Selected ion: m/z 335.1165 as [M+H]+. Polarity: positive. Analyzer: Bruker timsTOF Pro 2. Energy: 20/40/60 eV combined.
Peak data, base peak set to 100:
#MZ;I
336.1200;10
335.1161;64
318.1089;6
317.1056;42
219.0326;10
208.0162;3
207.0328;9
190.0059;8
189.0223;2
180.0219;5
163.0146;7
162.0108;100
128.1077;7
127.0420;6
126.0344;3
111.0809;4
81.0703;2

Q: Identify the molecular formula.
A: C17H19ClN2O3
Q: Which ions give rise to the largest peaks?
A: 317.1056 C17H18ClN2O2+; 219.0326 C11H8ClN2O+; 162.0108 C9H5ClN+
Q: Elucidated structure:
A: O=C(NCC1(CO)CCOCC1)c1ccc2ccc(Cl)cc2n1
